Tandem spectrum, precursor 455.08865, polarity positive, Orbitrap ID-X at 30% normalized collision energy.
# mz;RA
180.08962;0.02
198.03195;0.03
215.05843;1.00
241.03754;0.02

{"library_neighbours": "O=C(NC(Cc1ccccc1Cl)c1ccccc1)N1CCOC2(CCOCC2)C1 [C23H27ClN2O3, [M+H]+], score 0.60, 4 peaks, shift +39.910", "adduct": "[M+H]+", "candidate_formulas": "C17H12FN10O3P (-0.4 ppm), C19H20Cl2N4O5 (+0.7 ppm), C16H16F5N4O4P (-3.4 ppm), C17H18N4O9S (+4.2 ppm); 197 CHNOPSFCl formulas within 5 ppm", "formula": "C19H20Cl2N4O5", "precursor_ion": "C19H21Cl2N4O5+", "groups": "methoxy; urea; benzene ring; aryl chloride", "smiles": "COc1cc(C=NNC(=O)NN=Cc2cc(Cl)c(OC)c(OC)c2)cc(Cl)c1OC"}
